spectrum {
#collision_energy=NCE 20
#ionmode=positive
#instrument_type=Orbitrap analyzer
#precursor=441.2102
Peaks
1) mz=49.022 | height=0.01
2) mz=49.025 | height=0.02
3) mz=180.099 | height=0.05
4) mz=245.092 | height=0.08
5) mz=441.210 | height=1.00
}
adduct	[M+H]+
neutral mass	440.2035
candidate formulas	C24H26F2N4O2 (+1.2 ppm), C21H27F3N4O3 (-1.4 ppm), C24H34F2OS2 (+2.3 ppm); 77 CHNOPSFCl formulas within 5 ppm
formula	C21H27F3N4O3
smiles	COc1ccc(OC)c(-c2cc(C(=O)NCC3CCN(CC(F)(F)F)CC3)n(C)n2)c1
